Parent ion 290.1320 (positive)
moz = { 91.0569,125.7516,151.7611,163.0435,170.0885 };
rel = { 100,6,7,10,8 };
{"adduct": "[M+H]+", "formula": "C15H19N3OS", "groups": "benzene ring", "name": "N-[(2,2-dimethyl-2,3-dihydro-1-benzofuran-5-yl)methyl]-5-ethyl-1,3,4-thiadiazol-2-amine", "smiles": "CCc1nnc(NCc2ccc3c(c2)CC(C)(C)O3)s1", "instrument": "Bruker timsTOF Pro 2", "collision_energy": "60 eV", "ccs": "253.7"}
